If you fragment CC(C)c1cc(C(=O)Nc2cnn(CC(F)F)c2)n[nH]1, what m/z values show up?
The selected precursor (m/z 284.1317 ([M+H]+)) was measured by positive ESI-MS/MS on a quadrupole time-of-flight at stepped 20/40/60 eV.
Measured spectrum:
284.132 38
137.071 100
122.048 9
94.053 6
